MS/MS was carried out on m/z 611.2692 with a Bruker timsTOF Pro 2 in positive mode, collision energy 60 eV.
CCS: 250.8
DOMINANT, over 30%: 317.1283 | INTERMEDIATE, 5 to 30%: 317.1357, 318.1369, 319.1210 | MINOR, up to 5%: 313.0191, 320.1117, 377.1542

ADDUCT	[2M+Na]+
FORMULA	C15H22N2O2S
